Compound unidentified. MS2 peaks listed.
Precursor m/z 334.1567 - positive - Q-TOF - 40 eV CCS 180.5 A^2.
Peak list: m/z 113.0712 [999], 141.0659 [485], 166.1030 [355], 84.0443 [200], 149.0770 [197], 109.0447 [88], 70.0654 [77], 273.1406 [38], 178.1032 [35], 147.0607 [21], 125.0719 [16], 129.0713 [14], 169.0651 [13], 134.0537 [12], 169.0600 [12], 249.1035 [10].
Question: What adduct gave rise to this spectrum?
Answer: [M+H]+
Question: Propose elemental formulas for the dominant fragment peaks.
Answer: 166.1030 C10H13FN+; 149.0770 C10H10F+; 141.0659 C6H9N2O2+; 113.0712 C5H9N2O+; 84.0443 C4H6NO+
Question: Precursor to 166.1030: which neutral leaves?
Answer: C7H8N2O3
Question: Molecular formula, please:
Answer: C17H20FN3O3
Question: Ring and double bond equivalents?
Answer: 9
Question: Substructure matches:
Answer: amide, imide, urea, benzene ring, pyrrolidine, aryl fluoride
Question: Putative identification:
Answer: 1-{2-[3-(4-fluorophenyl)pyrrolidin-1-yl]-2-oxoethyl}-5,5-dimethylimidazolidine-2,4-dione
Question: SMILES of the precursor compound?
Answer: CC1(C)C(=O)NC(=O)N1CC(=O)N1CCC(c2ccc(F)cc2)C1
